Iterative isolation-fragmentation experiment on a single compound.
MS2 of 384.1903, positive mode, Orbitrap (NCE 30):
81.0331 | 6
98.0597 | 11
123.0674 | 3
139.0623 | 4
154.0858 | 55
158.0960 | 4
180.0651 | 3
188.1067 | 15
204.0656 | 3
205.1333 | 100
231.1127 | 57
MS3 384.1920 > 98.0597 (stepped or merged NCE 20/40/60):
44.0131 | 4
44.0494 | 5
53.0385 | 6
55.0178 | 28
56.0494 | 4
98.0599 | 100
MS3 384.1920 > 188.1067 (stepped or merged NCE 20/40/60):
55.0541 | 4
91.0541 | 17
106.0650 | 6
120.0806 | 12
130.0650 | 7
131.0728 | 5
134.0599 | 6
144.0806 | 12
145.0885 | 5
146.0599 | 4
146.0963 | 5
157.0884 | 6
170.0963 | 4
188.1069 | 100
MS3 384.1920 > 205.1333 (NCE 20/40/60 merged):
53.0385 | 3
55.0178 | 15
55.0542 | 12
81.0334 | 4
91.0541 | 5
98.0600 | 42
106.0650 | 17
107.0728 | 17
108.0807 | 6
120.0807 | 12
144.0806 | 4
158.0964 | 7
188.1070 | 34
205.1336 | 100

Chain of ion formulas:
C21H26N3O4+ -(C16H18N2O3)-> C5H8NO+
C21H26N3O4+ -(C9H12N2O3)-> C12H14NO+
C21H26N3O4+ -(C9H9NO3)-> C12H17N2O+
1. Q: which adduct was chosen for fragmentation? [M+H]+
2. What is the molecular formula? C21H25N3O4
3. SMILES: c1(OC)cc(NC(=O)NCC2CC(=O)N(c3ccc(C)cc3)C2)ccc1OC
